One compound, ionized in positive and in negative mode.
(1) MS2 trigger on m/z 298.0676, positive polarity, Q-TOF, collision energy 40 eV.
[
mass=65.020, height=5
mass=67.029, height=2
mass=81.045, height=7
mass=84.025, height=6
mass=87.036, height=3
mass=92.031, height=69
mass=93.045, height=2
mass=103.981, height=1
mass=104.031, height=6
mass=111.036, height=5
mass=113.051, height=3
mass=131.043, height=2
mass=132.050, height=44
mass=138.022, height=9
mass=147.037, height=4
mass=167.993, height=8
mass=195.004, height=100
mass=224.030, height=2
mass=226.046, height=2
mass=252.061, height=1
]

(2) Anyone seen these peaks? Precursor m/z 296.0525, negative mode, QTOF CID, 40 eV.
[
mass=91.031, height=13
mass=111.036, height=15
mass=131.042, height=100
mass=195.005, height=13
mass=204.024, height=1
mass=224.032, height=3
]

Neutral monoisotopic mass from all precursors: 297.0603 from 298.0676 as [M+H]+, 297.0598 from 296.0525 as [M-H]-.
FORMULA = C9H13F2N3O4S
FRAGMENTS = from the [M-H]- precursor, 195.005 C5H5F2N2O2S-; 131.042 C5H5F2N2-; 111.036 C5H4FN2-
SMILES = CC(C(=O)O)N(C)S(=O)(=O)c1cnn(CC(F)F)c1
